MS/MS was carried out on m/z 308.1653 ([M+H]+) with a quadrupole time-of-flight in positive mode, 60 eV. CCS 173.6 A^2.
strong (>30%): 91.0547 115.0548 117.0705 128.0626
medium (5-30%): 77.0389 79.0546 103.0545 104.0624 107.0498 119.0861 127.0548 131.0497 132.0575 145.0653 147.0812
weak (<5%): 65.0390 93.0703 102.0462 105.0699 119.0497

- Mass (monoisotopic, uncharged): 307.1572
- Which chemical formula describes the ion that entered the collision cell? C20H22NO2+
- Fragmentation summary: 147.0812 C10H11O+, 128.0626 C10H8+, 117.0705 C9H9+, 115.0548 C9H7+, 91.0547 C7H7+
- Formula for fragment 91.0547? C7H7+
- Going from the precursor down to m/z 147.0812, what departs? C10H11NO
- Can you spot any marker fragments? 107.0498 = hydroxybenzyl; 91.0547 = benzyl/tropylium; 77.0389 = phenyl
- Give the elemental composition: C20H21NO2
- Note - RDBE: 11
- What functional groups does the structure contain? amide, benzene ring
- Proposed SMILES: O=C(NCCc1ccc2c(c1)CCO2)c1cccc2c1CCC2
- Title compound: N-[2-(2,3-dihydro-1-benzofuran-5-yl)ethyl]-2,3-dihydro-1H-indene-4-carboxamide
